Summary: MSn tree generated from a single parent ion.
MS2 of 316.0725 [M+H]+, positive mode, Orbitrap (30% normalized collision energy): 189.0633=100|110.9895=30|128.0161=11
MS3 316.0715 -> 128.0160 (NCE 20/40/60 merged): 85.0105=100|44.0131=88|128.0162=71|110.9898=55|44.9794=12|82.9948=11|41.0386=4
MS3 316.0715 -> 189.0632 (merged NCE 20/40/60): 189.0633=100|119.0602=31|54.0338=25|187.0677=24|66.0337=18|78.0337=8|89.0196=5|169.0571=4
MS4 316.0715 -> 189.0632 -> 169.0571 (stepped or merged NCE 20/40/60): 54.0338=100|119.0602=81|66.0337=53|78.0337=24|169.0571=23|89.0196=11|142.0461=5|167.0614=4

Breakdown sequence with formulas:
C13H13F3N3OS+ -(C8H7F3N2)-> C5H6NOS+
C13H13F3N3OS+ -(C5H5NOS)-> C8H8F3N2+ -(FH)-> C8H7F2N2+
1. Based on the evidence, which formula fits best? C13H12F3N3OS
2. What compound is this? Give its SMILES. Cc1cc(C(F)(F)F)nc(CCNC(=O)c2ccsc2)n1
